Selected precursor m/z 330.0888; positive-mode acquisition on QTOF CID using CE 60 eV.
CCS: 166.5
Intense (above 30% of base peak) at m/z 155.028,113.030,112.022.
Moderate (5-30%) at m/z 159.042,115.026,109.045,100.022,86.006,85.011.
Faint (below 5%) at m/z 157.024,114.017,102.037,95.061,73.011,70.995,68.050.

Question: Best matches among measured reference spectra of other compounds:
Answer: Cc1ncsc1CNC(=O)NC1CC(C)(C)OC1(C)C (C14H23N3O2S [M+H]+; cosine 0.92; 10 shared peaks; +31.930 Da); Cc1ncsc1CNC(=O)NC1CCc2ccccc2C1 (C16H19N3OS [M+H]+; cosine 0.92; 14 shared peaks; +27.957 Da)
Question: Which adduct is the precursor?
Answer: [M+H]+
Question: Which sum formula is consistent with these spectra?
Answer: C14H14F3N3OS
Question: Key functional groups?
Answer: urea, benzene ring, thiazole, trifluoromethyl
Question: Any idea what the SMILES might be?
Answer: Cc1ncsc1CNC(=O)NCc1cccc(C(F)(F)F)c1
